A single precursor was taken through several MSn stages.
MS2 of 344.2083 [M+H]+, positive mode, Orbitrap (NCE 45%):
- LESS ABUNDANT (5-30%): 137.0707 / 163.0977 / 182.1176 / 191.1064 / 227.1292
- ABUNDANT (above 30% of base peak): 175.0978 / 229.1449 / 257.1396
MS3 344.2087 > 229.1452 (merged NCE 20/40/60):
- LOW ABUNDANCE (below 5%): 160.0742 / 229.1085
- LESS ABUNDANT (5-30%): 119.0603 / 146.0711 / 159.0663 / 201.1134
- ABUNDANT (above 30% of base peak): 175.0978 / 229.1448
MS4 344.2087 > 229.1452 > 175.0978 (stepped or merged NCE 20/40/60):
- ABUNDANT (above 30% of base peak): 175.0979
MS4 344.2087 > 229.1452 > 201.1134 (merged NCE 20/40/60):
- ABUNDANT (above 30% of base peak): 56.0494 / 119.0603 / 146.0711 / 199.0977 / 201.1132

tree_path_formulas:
C18H26N5O2+ -(C5H9NO2)-> C13H17N4+ -(C4H6)-> C9H11N4+
C18H26N5O2+ -(C5H9NO2)-> C13H17N4+ -(C2H4)-> C11H13N4+
Q: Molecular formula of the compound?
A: C18H25N5O2
Q: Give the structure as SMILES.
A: CCc1c[nH]c2ncnc(N3CCC(C(=O)N4CCOCC4)CC3)c12
